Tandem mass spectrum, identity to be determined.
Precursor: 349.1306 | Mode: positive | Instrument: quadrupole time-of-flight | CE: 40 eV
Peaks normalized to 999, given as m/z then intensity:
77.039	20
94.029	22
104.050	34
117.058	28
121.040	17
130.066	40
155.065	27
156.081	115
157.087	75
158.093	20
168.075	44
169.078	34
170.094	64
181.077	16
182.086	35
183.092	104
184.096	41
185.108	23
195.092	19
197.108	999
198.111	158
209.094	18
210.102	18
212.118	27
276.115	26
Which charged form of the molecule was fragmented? [M+H]+
Formula: C19H16N4O3
Structure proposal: O=c1oc(-c2ccco2)nn1Cc1nn(-c2ccccc2)c2c1CCC2
